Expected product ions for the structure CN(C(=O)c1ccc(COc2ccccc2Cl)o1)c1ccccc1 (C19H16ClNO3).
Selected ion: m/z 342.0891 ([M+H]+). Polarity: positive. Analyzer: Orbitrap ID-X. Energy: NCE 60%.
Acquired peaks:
52.030 19 C4H4+
53.038 4 C4H5+
80.025 20
81.033 39 C5H5O+
106.065 27 C7H8N+
107.073 100 C7H9N+
108.020 38
129.069 6 C10H9+
134.060 26 C8H8NO+
143.073 5 C10H9N+
144.080 5 C10H10N+
145.064 7 C10H9O+
157.064 7 C11H9O+
158.096 9 C11H12N+
186.091 11 C12H12NO+
215.094 12 C13H13NO2+
